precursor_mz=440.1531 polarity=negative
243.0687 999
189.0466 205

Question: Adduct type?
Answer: [M-H]-
Question: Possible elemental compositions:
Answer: C25H20FN5O2 (+0.6 ppm), C21H25F2NO7 (+1.1 ppm), C18H32ClNO7S (+3.6 ppm), C19H22F3N5O4 (-4.6 ppm); 99 CHNOPSFCl formulas within 5 ppm
Question: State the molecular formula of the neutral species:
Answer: C25H20FN5O2
Question: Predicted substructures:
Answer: amide; benzene ring; pyrazole; pyrimidine; aryl fluoride
Question: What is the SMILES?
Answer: O=C(NCCn1ncc2c(=O)n(Cc3ccc(F)cc3)cnc21)c1cccc2ccccc12
Question: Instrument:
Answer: Orbitrap ID-X
Question: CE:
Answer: NCE 20%
